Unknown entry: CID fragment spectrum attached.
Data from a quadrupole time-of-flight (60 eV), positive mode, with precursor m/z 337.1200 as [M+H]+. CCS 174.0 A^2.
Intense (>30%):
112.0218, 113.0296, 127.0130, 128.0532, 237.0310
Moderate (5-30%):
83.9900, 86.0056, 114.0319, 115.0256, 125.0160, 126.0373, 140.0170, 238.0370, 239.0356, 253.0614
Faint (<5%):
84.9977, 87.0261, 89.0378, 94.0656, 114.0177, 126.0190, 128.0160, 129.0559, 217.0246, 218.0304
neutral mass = 336.1119
precursor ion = C14H20F3N2O2S+
fragments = 237.0310 C8H8F3N2OS+, 128.0532 C6H10NS+, 113.0296 C5H7NS+, 112.0218 C5H6NS+, 86.0056 C3H4NS+
formula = C14H19F3N2O2S
rdbe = 5
groups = amide, thiazole, trifluoromethyl
smiles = CC(C)c1ncc(C(=O)N(CC(F)(F)F)C2CCCOC2)s1
